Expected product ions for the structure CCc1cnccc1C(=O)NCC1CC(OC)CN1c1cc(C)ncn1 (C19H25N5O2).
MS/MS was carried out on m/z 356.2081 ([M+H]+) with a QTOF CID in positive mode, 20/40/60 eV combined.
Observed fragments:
* 78.0344;22 <C5H4N+>
* 93.0450;21 <C5H5N2+>
* 106.0657;115 <C7H8N+>
* 134.0650;351
* 151.0871;37 <C8H11N2O+>
* 160.0880;67 <C9H10N3+>
* 166.0982;39 <C8H12N3O+>
* 174.1032;262 <C10H12N3+>
* 192.1141;22 <C10H14N3O+>
* 206.1295;160 <C11H16N3O+>
* 324.1825;51 <C18H22N5O+>
* 356.2088;1000 <C19H26N5O2+>
CCS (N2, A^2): 186.3
